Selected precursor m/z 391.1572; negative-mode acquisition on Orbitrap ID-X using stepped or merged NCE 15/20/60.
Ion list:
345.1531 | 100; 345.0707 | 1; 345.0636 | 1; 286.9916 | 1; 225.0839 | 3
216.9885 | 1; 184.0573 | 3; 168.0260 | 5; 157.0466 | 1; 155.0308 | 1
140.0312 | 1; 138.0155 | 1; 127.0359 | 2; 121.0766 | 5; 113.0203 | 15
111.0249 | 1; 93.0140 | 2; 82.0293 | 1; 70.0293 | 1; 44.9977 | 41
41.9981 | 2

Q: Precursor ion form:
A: [M+HCOO]-
Q: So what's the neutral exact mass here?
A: 346.1605
Q: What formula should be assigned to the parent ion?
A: C19H21F2N4O3-
Q: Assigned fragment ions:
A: 345.1531 C18H19F2N4O-, 225.0839 C11H11F2N2O-, 121.0766 C7H9N2-, 113.0203 C6H3F2-
Q: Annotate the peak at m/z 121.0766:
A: C7H9N2-
Q: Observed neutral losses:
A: CH2O2 (formic acid from the adduct) to 345.1531
Q: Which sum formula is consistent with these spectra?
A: C18H20F2N4O
Q: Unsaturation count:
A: 10
Q: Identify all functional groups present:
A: amide, tertiary amine, benzene ring, pyrazole, aryl fluoride
Q: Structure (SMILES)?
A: O=C(CN1CCn2nc(C3CC3)cc2C1)NCc1cc(F)cc(F)c1
